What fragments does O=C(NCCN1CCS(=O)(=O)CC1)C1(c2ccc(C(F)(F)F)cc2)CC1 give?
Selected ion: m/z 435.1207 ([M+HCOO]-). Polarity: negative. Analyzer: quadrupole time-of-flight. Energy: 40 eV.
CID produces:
[389.1136, 6] [325.1526, 6] [297.1206, 13] [283.1071, 2] [271.1064, 33] [185.0585, 100]
